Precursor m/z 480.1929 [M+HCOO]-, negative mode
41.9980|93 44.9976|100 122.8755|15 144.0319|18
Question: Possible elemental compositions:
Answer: C25H29ClF3N (+1.5 ppm), C20H29N5O4S (+1.5 ppm), C23H25F4N3O (+3.0 ppm), C13H32ClFN7O4P (+4.8 ppm); 75 CHNOPSFCl formulas within 5 ppm
Question: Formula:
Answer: C20H29N5O4S
Question: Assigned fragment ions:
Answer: 41.9980 CNO-
Question: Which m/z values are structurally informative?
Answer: 41.9980 = cyanate
Question: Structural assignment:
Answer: CN(CCNC(=O)c1nnc(-c2ccc(S(=O)(=O)N(C)C)cc2)o1)C1CCCCC1
Question: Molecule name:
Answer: N-{2-[CYCLOHEXYL(METHYL)AMINO]ETHYL}-5-[4-(DIMETHYLSULFAMOYL)PHENYL]-1,3,4-OXADIAZOLE-2-CARBOXAMIDE
Question: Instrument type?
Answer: Orbitrap ID-X
Question: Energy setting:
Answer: NCE 60%
